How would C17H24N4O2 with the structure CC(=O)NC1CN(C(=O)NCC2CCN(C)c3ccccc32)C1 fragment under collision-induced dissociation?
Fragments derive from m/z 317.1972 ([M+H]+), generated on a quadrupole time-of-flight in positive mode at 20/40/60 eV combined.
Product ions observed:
<peak_mz>91.0545 115.0870 117.0575 118.0655 120.0811 130.0656 131.0730 132.0813 141.0662 143.0741 144.0810 145.0886 158.0969 160.1125 177.1385 203.1186</peak_mz>
<i>6 94 7 14 17 11 11 30 23 6 21 15 9 51 6 100</i>
<assignment>"C7H7+" "C5H11N2O+" "C8H7N+" "C8H8N+" "C8H10N+" "C9H8N+" "C9H9N+" "C9H10N+" "C6H9N2O2+" "C10H9N+" "C10H10N+" "C10H11N+" "C11H12N+" "C11H14N+" "C11H17N2+" "C12H15N2O+"</assignment>
CCS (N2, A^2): 169.9
